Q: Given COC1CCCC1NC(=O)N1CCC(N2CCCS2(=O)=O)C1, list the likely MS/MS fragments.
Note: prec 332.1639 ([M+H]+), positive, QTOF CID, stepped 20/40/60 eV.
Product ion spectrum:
mz,intensity
68.0495,4
70.0652,28
82.0650,17
96.0454,5
97.0399,15
110.0963,4
125.0714,15
134.0280,8
162.0582,4
174.0587,35
189.0329,21
191.0853,71
217.0646,37
300.1376,100
302.1385,8
332.1642,86
CCS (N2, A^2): 169.9
